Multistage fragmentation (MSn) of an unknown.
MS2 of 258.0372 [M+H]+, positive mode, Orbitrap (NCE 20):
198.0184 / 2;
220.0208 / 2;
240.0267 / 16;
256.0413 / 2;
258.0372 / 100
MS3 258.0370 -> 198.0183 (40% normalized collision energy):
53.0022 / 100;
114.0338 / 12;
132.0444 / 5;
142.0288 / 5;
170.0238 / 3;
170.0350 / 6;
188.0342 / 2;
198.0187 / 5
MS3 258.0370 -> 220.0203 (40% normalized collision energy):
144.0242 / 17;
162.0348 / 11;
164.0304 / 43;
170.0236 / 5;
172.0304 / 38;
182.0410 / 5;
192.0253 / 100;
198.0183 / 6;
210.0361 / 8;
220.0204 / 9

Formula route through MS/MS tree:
C11H7F3NO3+ -(F3H3)-> C11H4NO3+
C11H7F3NO3+ -(FH3O)-> C11H4F2NO2+
Chemical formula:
C11H6F3NO3
Structure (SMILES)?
O=C(O)c1c[nH]c2c(C(F)(F)F)cccc2c1=O
